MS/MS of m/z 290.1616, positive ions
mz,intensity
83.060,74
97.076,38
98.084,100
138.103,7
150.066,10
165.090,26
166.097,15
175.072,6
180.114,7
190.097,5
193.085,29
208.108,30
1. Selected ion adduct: [M+H]+
2. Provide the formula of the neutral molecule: C14H19N5O2
3. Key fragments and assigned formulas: 98.084 C5H10N2+; 97.076 C5H9N2+; 83.060 C4H7N2+
4. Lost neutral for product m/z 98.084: C9H10N3O2
5. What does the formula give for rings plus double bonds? 8
6. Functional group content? amide, tertiary amine, piperazine, imidazole
7. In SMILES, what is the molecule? n1ccn(C)c1C1CN(C(=O)c2cc(C)on2)CCN1C
8. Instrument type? Bruker timsTOF Pro 2
9. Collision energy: 40 eV
10. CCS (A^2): 162.7
